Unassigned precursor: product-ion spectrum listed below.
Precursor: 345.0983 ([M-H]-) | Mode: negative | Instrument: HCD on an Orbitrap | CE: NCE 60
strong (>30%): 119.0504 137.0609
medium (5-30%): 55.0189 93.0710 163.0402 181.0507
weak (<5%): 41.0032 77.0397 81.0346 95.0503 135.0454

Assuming [M-H]-, what neutral mass results? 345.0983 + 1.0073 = 346.1056 Da.
Of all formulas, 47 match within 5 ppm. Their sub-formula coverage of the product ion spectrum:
C18H18O7 +0.9 ppm, 100%
C11H18N6O5S -1.0 ppm, 100%
C15H19FO8 -2.4 ppm, 100%
Result: C18H18O7 (+0.9 ppm, RDBE 10). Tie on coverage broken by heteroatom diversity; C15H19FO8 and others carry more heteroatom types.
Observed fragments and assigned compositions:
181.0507 C9H9O4-, loss of C9H8O3
163.0402 C9H7O3-, loss of C9H10O4
137.0609 C8H9O2-, loss of C10H8O5
119.0504 C8H7O-, loss of C10H10O6
93.0710 C7H9-, loss of C11H8O7
Product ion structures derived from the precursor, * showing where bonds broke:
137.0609 *c1cc(C)c(O)c(C)c1O
Into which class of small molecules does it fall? Depsides and depsidones
Annotation: Cc1cc(C(=O)Oc2c(C)cc(C(=O)O)c(O)c2C)c(O)c(C)c1O, C18H18O7
